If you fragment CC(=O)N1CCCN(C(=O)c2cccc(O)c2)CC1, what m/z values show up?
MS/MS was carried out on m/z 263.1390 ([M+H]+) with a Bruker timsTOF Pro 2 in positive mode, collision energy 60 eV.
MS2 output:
ms2 = [(93.0337,100,"C6H5O+"),(65.0388,32,"C5H5+"),(121.0292,29,"C7H5O2+")]
